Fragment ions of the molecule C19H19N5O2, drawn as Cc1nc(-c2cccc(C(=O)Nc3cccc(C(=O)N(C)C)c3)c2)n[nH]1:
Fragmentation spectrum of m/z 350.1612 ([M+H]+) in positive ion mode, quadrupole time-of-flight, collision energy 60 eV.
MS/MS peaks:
DOMINANT: 158.072,186.067 | INTERMEDIATE: 90.034,117.045,275.094 | MINOR: 103.055,131.061,191.062,218.072,219.056,234.066,235.075
